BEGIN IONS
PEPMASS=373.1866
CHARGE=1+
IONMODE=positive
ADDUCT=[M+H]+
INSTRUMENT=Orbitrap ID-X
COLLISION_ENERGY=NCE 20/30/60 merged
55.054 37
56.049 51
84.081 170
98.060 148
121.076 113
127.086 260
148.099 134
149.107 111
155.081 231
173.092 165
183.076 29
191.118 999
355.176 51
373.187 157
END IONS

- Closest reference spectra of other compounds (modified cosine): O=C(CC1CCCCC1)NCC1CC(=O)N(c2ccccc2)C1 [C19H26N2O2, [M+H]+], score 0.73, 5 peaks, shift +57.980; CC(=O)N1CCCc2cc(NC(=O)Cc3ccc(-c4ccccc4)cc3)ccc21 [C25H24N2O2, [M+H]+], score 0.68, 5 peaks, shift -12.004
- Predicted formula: C19H24N4O4
- Major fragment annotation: 191.118 C11H15N2O+; 155.081 C7H11N2O2+; 149.107 C9H13N2+; 148.099 C9H12N2+; 127.086 C6H11N2O+; 121.076 C7H9N2+; 98.060 C5H8NO+; 84.081 C5H10N+
- Putative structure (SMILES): O=C1N(CC(=O)Nc2ccc3c(c2)CCCN3C(C)=O)C(=O)NC1(C)CC
